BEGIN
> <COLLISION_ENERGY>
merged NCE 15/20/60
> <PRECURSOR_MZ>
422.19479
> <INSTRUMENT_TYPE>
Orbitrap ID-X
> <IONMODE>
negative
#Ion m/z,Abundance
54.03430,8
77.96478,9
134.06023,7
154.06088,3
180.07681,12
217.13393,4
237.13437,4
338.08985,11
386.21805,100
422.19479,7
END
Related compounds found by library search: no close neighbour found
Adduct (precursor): [M+Cl]-
What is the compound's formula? C20H29N5O3
Exercise: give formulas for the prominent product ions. 386.21805 C20H28N5O3-; 237.13437 C11H17N4O2-; 217.13393 C13H17N2O-; 180.07681 C8H10N3O2-; 154.06088 C6H8N3O2-; 134.06023 C8H8NO-; 54.03430 C3H4N-
Losses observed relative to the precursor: ClH (hydrogen chloride) to 386.21805
Based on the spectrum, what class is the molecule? Diazinanes / Piperazines
Which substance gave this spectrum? urapidil
What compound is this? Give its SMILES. COc1ccccc1N1CCN(CCCNc2cc(=O)n(C)c(=O)n2C)CC1
